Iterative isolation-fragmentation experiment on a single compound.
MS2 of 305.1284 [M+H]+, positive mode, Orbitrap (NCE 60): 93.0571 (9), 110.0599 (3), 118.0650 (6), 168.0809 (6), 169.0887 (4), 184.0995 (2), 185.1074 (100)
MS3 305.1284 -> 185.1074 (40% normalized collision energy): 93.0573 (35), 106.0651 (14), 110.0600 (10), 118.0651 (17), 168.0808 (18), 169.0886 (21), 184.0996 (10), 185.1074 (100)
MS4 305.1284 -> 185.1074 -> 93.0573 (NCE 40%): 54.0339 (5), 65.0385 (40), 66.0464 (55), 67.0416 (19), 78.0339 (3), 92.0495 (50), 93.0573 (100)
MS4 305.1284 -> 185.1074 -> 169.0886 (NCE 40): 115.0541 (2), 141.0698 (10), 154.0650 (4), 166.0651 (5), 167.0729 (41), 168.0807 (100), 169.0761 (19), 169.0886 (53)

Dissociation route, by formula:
C19H17N2O2+ -(C7H4O2)-> C12H13N2+ -(C6H6N)-> C6H7N+
C19H17N2O2+ -(C7H4O2)-> C12H13N2+ -(H2N)-> C12H11N+
formula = C19H16N2O2
smiles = O=C(Nc1ccc(Cc2ccncc2)cc1)c1ccccc1O
